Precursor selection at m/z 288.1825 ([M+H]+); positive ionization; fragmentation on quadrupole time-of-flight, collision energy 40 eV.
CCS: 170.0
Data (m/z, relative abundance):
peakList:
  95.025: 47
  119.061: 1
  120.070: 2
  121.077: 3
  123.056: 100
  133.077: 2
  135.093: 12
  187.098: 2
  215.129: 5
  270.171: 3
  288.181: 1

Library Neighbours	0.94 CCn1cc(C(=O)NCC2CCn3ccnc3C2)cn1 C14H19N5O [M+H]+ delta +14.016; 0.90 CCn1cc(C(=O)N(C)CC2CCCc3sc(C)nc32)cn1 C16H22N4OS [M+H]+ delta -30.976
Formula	C15H21N5O
Fragments	270.171 C15H20N5+, 135.093 C8H11N2+, 123.056 C6H7N2O+, 121.077 C7H9N2+, 95.025 C4H3N2O+
Neutral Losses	H2O (water) to 270.171
Smiles	CCn1cc(C(=O)N(C)CC2CCn3ccnc3C2)cn1
